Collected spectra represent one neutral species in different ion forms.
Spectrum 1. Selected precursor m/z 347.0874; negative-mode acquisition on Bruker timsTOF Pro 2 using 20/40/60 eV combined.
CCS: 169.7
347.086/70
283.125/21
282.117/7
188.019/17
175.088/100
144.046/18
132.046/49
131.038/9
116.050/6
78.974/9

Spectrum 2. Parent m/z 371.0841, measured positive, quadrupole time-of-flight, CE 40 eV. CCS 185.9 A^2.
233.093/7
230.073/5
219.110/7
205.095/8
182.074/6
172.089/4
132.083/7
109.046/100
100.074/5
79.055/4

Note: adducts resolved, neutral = 348.0947 from 347.0874 as [M-H]-, 348.0949 from 371.0841 as [M+Na]+.
formula: C17H17FN2O3S
fragments: from the [M-H]- precursor, 188.019 C7H7FNO2S-, 175.088 C10H11N2O-, 144.046 C9H6NO-, 132.046 C8H6NO-, 131.038 C8H5NO-
smiles: c1cccc2c1N(CCNS(=O)(=O)Cc1ccc(F)cc1)C(=O)C2
